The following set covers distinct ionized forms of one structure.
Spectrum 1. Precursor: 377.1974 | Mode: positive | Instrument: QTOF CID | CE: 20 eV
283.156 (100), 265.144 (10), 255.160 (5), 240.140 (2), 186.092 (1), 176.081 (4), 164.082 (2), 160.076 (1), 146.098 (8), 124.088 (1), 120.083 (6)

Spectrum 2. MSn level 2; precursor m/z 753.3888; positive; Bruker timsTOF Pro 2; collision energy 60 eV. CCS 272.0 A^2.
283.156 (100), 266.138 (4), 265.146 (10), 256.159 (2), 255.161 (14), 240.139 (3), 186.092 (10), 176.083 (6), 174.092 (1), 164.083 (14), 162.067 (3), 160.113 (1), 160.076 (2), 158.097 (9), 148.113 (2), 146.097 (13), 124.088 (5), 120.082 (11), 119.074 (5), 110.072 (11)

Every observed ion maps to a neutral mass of 376.1901 from 377.1974 as [M+H]+; 376.1908 from 753.3888 as [2M+H]+.
FORMULA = C22H24N4O2
FRAGMENTS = from the [2M+H]+ precursor, 283.156 C16H19N4O+, 255.161 C15H19N4+, 164.083 C8H10N3O+, 146.097 C10H12N+, 110.072 C5H8N3+
SMILES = c1ccc(COc2ccccc2)c(C)c1NC1CCN(c2cnn(C)c2)C1=O
